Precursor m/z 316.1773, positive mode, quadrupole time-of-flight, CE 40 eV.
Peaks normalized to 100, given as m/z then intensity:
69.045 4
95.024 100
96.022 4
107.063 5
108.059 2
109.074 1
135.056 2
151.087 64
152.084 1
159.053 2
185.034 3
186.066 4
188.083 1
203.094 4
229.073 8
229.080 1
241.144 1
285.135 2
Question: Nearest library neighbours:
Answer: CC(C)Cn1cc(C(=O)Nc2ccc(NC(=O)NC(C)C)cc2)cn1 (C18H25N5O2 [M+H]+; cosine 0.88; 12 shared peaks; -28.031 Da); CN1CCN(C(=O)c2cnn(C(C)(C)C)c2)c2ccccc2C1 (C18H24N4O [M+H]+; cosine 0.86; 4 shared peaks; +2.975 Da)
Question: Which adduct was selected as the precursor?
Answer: [M+H]+
Question: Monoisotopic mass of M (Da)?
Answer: 315.1695
Question: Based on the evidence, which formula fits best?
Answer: C16H21N5O2
Question: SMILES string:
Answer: CNC(=O)Nc1ccc(NC(=O)c2cnn(CC(C)C)c2)cc1
